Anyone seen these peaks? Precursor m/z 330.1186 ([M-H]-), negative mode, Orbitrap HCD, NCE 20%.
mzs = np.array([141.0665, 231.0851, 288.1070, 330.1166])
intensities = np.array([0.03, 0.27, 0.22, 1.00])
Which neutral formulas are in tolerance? C13H16F3N5O2 (+0.8 ppm), C16H18FN5S (-2.5 ppm), C11H27ClN3O2PS (+2.6 ppm), C9H23FN5O3PS (+4.7 ppm); 26 CHNOPSFCl formulas within 5 ppm
Identify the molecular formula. C13H16F3N5O2
Main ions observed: 288.1070 C11H13F3N5O-, 141.0665 C6H9N2O2-
Structural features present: amide, piperazine, pyrimidine, trifluoromethyl
Best-matching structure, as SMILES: CC(=O)NCC(=O)N1CCN(c2cc(C(F)(F)F)ncn2)CC1
